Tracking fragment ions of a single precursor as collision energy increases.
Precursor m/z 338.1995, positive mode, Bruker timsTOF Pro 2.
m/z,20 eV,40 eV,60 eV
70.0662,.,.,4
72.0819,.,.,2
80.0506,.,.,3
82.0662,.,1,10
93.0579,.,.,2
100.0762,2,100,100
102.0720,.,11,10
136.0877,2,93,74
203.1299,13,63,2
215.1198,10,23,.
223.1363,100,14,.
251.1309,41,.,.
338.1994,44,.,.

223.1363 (C11H16FN4+) is most intense at low collision energy but is overtaken by 100.0762 (C5H10NO+) at high collision energy.
Q: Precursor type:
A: [M+H]+
Q: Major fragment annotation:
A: 251.1309 C12H16FN4O+; 223.1363 C11H16FN4+; 215.1198 C10H16FN2O2+; 102.0720 C5H9FN+; 100.0762 C5H10NO+
Q: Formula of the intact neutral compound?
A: C16H24FN5O2
Q: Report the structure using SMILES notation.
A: O=C(C1CC(F)CN1Cc1nnc2n1CCCC2)N1CCOCC1
